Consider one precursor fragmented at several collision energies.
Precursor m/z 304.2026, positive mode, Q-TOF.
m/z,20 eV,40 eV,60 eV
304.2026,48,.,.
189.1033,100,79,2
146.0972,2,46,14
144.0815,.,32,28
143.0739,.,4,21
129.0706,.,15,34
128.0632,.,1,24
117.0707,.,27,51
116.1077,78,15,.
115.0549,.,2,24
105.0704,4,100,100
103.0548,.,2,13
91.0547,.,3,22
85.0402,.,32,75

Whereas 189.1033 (C11H13N2O+) is the most intense fragment under gentle conditions, 105.0704 (C8H9+) prevails under harsh ones.
Which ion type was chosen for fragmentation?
[M+H]+
What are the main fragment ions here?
189.1033 C11H13N2O+; 146.0972 C10H12N+; 144.0815 C10H10N+; 143.0739 C10H9N+; 129.0706 C10H9+; 128.0632 C10H8+; 117.0707 C9H9+; 116.1077 C6H14NO+
Molecular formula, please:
C17H25N3O2
Output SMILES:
CC(C)(O)C1CN(C(=O)NCC2Cc3ccccc3CN2)C1
